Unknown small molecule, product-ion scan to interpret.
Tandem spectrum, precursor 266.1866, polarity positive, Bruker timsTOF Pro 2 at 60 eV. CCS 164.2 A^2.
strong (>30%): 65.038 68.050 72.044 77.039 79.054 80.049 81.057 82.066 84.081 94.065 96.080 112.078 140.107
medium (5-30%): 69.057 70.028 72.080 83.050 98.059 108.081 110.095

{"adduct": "[M+H]+", "neutral_mass": "265.1790", "precursor_ion": "C14H24N3O2+", "fragments": "112.078 C6H10NO+, 94.065 C6H8N+, 72.044 C3H6NO+", "formula": "C14H23N3O2", "rdbe": "5", "groups": "tertiary amine", "smiles": "CC(C)(C)c1nc(CN2CCOCC3(CC3)C2)no1"}
